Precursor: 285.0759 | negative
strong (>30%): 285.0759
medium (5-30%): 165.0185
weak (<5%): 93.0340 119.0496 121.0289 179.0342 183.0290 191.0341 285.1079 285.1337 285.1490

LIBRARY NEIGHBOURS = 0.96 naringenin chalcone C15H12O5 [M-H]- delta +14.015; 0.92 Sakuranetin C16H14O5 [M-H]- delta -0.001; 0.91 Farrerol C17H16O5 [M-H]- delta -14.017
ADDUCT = [M-H]-
NEUTRAL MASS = 286.0841
CANDIDATE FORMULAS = C14H16F2O2S (-2.6 ppm), C16H14O5 (-3.3 ppm), C12H10F4N4 (-3.4 ppm); 21 CHNOPSFCl formulas within 5 ppm
FORMULA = C16H14O5
RDBE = 10
NP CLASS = Shikimates and Phenylpropanoids; Flavonoids; Flavanones
NAME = Poriol
SMILES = Cc1c(O)cc2c(c1O)C(=O)CC(c1ccc(O)cc1)O2
REPORTED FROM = Pinus morrisonicola
INSTRUMENT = Orbitrap ID-X
COLLISION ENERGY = 20% (normalized)
